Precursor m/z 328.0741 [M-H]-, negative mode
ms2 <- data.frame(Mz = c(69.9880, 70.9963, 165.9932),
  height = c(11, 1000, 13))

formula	C14H14F3N3OS
smiles	Cc1cc(CNC(=O)c2sc(C(F)(F)F)nc2C)cc(C)n1
instrument	Bruker timsTOF Pro 2
collision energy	60 eV
ccs	176.6
